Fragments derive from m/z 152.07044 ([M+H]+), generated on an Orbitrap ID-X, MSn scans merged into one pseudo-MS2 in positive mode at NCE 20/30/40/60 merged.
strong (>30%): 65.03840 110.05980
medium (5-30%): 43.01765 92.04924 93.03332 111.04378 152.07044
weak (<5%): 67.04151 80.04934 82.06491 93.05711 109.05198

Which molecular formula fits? C8H9NO2
Which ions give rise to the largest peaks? 110.05980 C6H8NO+; 93.03332 C6H5O+; 92.04924 C6H6N+; 65.03840 C5H5+; 43.01765 C2H3O+
How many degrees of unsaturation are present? 5
What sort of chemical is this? Benzenoids > Benzene and substituted derivatives
SMILES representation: CC(=O)Nc1cccc(O)c1
Putative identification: 3-Acetamidophenol
Occurrence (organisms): Nicotiana tabacum
